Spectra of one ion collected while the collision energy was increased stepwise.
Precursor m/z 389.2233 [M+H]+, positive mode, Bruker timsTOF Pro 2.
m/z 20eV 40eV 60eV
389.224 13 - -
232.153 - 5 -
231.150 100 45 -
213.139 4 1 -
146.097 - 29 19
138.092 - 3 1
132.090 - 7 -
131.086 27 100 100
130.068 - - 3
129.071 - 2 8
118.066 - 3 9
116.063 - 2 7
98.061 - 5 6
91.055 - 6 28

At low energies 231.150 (C14H19N2O+) dominates the spectrum; 131.086 (C10H11+) does so at high energies.
FRAGMENTS: 231.150 C14H19N2O+, 146.097 C10H12N+, 131.086 C10H11+, 91.055 C7H7+
FORMULA: C25H28N2O2
SMILES: CC1(C(=O)N2CC(CCN3CCCC3=O)c3ccccc32)CCc2ccccc21
